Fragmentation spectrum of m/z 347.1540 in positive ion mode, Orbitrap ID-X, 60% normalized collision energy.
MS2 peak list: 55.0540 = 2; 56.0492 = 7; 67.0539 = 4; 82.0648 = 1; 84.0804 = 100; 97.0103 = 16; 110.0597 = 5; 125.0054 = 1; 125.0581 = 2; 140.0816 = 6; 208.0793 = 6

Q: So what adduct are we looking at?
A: [M+H]+
Q: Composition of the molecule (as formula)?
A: C17H22N4O2S
Q: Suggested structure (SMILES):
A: CN(C)c1nccnc1OC1CCCN(C(=O)Cc2cccs2)C1
